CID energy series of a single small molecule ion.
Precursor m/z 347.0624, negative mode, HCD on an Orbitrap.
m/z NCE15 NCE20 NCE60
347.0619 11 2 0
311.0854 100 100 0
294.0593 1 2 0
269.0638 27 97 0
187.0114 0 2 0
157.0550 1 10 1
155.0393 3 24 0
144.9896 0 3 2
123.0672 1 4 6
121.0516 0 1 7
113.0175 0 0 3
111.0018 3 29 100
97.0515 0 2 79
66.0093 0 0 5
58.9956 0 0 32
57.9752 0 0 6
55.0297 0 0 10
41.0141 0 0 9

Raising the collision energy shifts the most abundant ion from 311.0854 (C10H15N8S2-) to 111.0018 (C4H3N2S-).
1. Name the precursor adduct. [M+Cl]-
2. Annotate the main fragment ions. 311.0854 C10H15N8S2-; 269.0638 C9H13N6S2-; 155.0393 C5H7N4S-; 111.0018 C4H3N2S-; 97.0515 C3H5N4-; 58.9956 C2H3S-
3. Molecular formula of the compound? C10H16N8S2
4. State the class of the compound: Thiazoles
5. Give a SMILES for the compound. NC(N)=Nc1nc(CSCCNC(=NC)NC#N)cs1
6. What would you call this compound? Tiotidine
